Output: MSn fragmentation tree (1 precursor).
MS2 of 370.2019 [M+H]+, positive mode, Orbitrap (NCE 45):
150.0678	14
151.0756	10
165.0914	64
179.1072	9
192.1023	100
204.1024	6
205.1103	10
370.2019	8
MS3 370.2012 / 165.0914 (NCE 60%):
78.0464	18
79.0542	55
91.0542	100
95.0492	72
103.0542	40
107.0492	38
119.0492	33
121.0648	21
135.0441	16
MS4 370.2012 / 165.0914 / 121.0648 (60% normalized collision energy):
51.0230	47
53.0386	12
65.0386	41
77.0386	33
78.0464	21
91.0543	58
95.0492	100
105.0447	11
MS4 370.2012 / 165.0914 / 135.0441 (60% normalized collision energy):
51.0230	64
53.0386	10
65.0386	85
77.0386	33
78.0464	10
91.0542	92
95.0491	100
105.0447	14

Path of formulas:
C22H28NO4+, minus C12H15NO2 gives C10H13O2+, minus C2H4O gives C8H9O+
C22H28NO4+, minus C12H15NO2 gives C10H13O2+, minus C2H6 gives C8H7O2+
FORMULA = C22H27NO4
NAME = Corydaline
SMILES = COc1cc2c(cc1OC)C1C(C)c3ccc(OC)c(OC)c3CN1CC2
MAIN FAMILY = Papaveraceae
